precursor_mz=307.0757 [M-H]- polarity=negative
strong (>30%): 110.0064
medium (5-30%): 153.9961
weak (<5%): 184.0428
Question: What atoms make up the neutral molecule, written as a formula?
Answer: C14H16N2O4S
Question: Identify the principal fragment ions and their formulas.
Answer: 153.9961 C6H4NO2S-, 110.0064 C5H4NS-
Question: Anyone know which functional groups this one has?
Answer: carboxylic acid, imide, thioether, pyridine
Question: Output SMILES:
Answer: S(c1ncccc1C(=O)O)C1CC(=O)N(CCCC)C1=O
Question: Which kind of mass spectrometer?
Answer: Orbitrap ID-X
Question: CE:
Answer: NCE 60%
